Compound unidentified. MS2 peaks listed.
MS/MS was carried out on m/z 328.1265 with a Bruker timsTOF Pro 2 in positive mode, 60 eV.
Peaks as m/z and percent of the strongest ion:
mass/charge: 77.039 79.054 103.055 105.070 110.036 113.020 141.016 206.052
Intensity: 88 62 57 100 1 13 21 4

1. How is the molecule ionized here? [M+H]+
2. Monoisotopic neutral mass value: 327.1183
3. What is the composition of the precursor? C18H16F2N3O+
4. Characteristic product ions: 77.039 = phenyl
5. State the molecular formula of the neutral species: C18H15F2N3O
6. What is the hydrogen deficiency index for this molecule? 12
7. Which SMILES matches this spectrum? O=C(Nc1ccnn1CCc1ccccc1)c1ccc(F)cc1F
